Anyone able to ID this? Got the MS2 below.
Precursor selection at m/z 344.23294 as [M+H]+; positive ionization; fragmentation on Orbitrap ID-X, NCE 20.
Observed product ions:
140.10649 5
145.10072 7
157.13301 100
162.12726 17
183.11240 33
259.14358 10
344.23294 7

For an [M+H]+ ion, the uncharged species has mass 344.23294 - 1.0073 = 343.2257 Da.
5 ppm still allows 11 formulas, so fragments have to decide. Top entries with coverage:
C10H27F2N9O2 +0.3 ppm, 78%
C20H29N3O2 -0.9 ppm, 100%
C13H26FN9O +3.6 ppm, 75%
C17H30FN3O3 -4.2 ppm, 90%
Formula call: C20H29N3O2 | -0.9 ppm | RDBE 8
Observed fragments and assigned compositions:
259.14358 C15H19N2O2+, loss of piperidine (C5H11N)
183.11240 C9H15N2O2+, loss of C11H15N
162.12726 C11H16N+, loss of C9H14N2O2
157.13301 C8H17N2O+, loss of C12H13NO
145.10072 C11H13+, loss of C9H17N3O2
140.10649 C8H14NO+, loss of C12H16N2O
Possible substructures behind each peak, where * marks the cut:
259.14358 *C(=O)CCNC(=O)NCC1CCCc2ccccc21
183.11240 *C(=O)NCCC(=O)N1CCCCC1
162.12726 *NCC1CCCc2ccccc21
157.13301 *NCCC(=O)N1CCCCC1
Formula C20H29N3O2 - structure O=C(NCCC(=O)N1CCCCC1)NCC1CCCc2ccccc21.
